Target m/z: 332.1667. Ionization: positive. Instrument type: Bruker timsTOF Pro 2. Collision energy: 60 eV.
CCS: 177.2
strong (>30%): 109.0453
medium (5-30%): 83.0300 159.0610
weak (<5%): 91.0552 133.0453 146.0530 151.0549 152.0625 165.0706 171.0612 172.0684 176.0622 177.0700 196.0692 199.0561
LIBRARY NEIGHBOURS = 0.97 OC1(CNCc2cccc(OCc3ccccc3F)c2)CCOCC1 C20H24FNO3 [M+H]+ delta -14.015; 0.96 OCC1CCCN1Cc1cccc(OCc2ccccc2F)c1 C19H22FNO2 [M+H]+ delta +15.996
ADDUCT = [M+H]+
FORMULA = C19H22FNO3
FRAGMENTS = 196.0692 C14H9F+, 152.0625 C12H8+, 109.0453 C7H6F+
SMILES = CC(C)C(NCc1cccc(OCc2ccccc2F)c1)C(=O)O
